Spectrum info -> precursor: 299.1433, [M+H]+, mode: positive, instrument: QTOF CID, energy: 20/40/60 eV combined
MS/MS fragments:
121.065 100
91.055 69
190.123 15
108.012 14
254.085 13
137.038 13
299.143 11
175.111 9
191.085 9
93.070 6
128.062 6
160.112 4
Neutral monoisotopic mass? 298.1351
Which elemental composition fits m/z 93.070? C7H9+
Which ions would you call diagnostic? 91.055 = benzyl/tropylium
Q: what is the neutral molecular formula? C14H22N2O3S
SMILES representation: COc1ccccc1CC1CCCN1S(=O)(=O)N(C)C
